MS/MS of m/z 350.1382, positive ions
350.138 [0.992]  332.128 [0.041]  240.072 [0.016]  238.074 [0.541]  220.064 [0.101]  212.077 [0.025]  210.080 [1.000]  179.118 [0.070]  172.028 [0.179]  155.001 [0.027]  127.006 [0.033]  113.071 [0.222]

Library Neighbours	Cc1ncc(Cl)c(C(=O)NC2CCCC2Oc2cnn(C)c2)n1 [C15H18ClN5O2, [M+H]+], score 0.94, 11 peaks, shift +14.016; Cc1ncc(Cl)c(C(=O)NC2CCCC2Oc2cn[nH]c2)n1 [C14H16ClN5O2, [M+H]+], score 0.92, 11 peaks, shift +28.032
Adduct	[M+H]+
Formula	C16H20ClN5O2
Smiles	CCn1cc(OC2CCCC2NC(=O)c2nc(C)ncc2Cl)cn1
Instrument	Bruker timsTOF Pro 2
Collision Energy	20 eV
Ccs	181.4
